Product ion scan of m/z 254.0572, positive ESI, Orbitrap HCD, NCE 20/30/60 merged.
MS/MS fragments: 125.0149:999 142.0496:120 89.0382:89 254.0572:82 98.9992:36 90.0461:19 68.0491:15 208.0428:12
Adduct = [M+H]+
Formula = C12H12ClNO3
Smiles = c1(Cl)ccccc1CN1CC(C(=O)O)CC1=O
